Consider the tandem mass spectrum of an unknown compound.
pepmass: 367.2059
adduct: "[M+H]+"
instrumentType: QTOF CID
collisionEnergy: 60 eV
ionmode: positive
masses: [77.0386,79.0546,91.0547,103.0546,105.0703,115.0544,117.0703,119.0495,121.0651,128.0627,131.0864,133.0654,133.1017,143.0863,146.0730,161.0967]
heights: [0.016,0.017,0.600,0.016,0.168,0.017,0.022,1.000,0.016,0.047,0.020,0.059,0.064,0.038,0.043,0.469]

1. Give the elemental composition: C19H30N2O3S
2. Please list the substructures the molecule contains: tertiary amine, sulfonamide, benzene ring, piperidine
3. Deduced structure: CCCS(=O)(=O)NC1CCN(Cc2cccc3c2OC(C)(C)C3)CC1
